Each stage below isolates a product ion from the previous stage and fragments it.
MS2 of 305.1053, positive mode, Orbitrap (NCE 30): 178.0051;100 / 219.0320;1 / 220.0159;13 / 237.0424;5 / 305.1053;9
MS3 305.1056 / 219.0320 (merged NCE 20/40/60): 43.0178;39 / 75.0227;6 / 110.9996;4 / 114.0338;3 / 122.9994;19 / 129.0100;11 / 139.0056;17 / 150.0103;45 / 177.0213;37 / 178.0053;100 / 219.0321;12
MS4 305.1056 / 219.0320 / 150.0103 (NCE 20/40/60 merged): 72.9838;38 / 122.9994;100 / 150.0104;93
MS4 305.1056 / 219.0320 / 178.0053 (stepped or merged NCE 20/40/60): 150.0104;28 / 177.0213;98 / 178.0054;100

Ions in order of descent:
C16H18ClN2O2+, minus C5H10O gives C11H8ClN2O+, minus C3H3NO gives C8H5ClN+
C16H18ClN2O2+, minus C5H10O gives C11H8ClN2O+, minus C2H3N gives C9H5ClNO+
adduct	[M+H]+
formula	C16H17ClN2O2
name	3-(2-chlorophenyl)-N-cyclopentyl-5-methyl-1,2-oxazole-4-carboxamide
smiles	Cc1onc(-c2ccccc2Cl)c1C(=O)NC1CCCC1
